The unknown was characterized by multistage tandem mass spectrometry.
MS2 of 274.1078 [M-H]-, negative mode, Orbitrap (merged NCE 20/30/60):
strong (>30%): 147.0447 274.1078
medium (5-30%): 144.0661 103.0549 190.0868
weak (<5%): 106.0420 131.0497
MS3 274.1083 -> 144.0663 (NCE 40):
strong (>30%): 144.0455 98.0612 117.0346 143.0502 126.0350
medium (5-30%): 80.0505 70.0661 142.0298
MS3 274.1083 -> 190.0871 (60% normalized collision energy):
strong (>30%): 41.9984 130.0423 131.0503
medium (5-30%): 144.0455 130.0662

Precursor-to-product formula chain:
C15H16NO4- -(C9H6O)-> C6H10NO3-
C15H16NO4- -(C4H4O2)-> C11H12NO2-
formula	C15H17NO4
smiles	O=C(C1Cc2ccccc21)N1CCOC(CC(=O)O)C1
